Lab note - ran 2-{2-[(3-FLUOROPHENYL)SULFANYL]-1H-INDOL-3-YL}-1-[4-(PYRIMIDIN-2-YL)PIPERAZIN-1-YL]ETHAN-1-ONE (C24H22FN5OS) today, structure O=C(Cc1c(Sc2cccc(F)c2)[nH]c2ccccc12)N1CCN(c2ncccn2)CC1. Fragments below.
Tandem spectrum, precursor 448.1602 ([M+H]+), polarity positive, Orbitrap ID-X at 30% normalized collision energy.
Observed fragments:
448.158 = 43;
274.108 = 28;
256.059 = 1000;
165.113 = 733;
157.052 = 41;
122.071 = 121
